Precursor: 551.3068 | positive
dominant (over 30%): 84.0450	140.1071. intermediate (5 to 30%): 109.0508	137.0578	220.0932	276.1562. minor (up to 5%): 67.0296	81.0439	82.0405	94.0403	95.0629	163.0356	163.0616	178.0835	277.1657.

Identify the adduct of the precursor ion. [2M+H]+. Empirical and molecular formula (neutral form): C12H17N7O. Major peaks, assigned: 276.1562 C12H18N7O+; 140.1071 C8H14NO+; 84.0450 C4H6NO+. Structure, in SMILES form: C1(=O)CC(Nc2ccc3nnnn3n2)CN1C(C)(C)C. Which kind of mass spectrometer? Bruker timsTOF Pro 2. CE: 60 eV. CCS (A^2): 220.2.
